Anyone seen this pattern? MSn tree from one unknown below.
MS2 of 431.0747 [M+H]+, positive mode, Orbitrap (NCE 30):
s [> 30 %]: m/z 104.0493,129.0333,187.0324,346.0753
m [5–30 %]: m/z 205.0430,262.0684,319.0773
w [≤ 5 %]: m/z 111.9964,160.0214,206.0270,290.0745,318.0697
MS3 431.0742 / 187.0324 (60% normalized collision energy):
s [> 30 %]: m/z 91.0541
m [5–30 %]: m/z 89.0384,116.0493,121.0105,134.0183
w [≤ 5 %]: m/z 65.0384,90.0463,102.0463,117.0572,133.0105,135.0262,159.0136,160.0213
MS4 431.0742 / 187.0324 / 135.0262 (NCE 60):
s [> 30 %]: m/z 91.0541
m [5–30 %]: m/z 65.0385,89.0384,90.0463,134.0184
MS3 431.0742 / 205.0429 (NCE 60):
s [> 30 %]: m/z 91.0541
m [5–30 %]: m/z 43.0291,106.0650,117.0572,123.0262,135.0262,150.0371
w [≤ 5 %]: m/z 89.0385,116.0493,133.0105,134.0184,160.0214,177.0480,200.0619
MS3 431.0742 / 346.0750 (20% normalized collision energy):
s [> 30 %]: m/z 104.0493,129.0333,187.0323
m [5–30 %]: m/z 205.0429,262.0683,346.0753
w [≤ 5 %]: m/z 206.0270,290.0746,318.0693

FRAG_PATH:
C21H15N6OS2+, minus C3H3NS gives C18H12N5OS+
{"formula": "C21H14N6OS2", "smiles": "O=c1c(N=Nc2nccs2)c(-c2ccccc2)[nH]n1-c1nc(-c2ccccc2)cs1", "name": "BTSA1"}
